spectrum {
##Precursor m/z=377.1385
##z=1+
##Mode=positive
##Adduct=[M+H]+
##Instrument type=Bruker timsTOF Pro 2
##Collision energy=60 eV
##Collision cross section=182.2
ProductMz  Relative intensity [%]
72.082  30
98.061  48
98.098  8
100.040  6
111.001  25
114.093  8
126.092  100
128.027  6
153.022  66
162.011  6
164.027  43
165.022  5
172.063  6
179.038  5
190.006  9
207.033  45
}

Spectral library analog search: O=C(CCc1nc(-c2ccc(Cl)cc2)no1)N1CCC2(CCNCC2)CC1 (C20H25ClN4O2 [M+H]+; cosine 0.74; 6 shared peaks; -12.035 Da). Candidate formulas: C15H22ClFN4O4 (-0.4 ppm), C13H18F2N6O5 (+1.5 ppm), C18H21ClN4O3 (+2.7 ppm), C9H22F2N8O2S2 (+9.8 ppm); 128 CHNOPSFCl formulas within 10 ppm. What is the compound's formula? C18H21ClN4O3. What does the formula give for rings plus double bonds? 10. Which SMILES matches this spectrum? C(=O)(CCNC(=O)CCc1nc(-c2ccc(Cl)cc2)no1)N1CCCC1.
